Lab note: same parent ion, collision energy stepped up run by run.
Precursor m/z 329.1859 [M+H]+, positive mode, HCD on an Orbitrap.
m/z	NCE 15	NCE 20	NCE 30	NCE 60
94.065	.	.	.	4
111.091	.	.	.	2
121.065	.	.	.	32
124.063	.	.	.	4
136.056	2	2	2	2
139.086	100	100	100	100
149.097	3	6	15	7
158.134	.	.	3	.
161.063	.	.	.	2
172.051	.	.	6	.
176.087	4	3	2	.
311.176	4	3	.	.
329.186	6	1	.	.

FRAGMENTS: 149.097 C10H13O+; 139.086 C7H11N2O+; 121.065 C8H9O+
FORMULA: C19H24N2O3
SMILES: CCC(CC(=O)Nc1c(C)ccn(C)c1=O)c1ccc(OC)cc1
